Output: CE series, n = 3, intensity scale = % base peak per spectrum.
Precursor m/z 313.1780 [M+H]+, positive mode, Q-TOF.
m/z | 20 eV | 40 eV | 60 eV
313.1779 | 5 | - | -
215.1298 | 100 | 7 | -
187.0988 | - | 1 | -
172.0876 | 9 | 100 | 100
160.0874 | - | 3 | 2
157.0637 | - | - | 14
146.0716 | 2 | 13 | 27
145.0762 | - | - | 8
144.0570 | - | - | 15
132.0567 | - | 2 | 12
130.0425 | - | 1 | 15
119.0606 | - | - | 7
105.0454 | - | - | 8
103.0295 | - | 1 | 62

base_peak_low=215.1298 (C12H15N4+); base_peak_high=172.0876 (C10H10N3+)
Main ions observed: 215.1298 C12H15N4+, 172.0876 C10H10N3+, 146.0716 C8H8N3+, 144.0570 C8H6N3+, 132.0567 C7H6N3+, 103.0295 C6H3N2+
Provide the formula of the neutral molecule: C16H20N6O
Enter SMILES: CCc1nnc(CN2CCCN(c3ncccc3C#N)CC2)o1
